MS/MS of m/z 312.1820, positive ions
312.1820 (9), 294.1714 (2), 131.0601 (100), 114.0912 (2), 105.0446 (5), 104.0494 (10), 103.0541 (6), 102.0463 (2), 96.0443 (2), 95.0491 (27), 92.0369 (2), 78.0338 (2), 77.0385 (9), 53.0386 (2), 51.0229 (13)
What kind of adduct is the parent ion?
[M+H]+
Which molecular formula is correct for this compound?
C17H21N5O
PRECURSOR_FORMULA:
C17H22N5O+
Assign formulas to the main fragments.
131.0601 C8H7N2+, 104.0494 C7H6N+, 95.0491 C6H7O+, 77.0385 C6H5+, 51.0229 C4H3+
Which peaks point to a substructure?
77.0385 = phenyl
Unsaturation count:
10
Name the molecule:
rac-(1R,2R)-2-{[(1H-indazol-7-yl)methyl]amino}-4-[(1H-pyrazol-1-yl)methyl]cyclopentan-1-ol
Please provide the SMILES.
c1ccn(CC2CC(O)C(NCc3cccc4cn[nH]c34)C2)n1
Instrument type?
Orbitrap ID-X, MSn scans merged into one pseudo-MS2
Which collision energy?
stepped or merged NCE 20/30/40/60
